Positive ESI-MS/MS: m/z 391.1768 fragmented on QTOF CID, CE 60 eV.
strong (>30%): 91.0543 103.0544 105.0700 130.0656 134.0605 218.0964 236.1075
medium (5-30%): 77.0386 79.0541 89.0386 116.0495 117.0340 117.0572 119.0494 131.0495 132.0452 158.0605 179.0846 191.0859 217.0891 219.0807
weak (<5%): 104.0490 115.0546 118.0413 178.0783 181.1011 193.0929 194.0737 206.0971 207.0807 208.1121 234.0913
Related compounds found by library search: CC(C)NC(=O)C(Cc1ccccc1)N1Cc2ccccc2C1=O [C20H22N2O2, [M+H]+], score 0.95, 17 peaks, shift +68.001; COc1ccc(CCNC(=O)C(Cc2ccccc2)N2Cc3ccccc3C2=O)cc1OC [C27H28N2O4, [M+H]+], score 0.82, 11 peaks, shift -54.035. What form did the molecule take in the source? [M+H]+. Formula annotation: C22H22N4O3. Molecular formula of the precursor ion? C22H23N4O3+. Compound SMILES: Cc1noc(C(C)NC(=O)C(Cc2ccccc2)N2Cc3ccccc3C2=O)n1. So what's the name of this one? (2R)-N-[1-(3-methyl-1,2,4-oxadiazol-5-yl)ethyl]-2-(1-oxo-2,3-dihydro-1H-isoindol-2-yl)-3-phenylpropanamide.
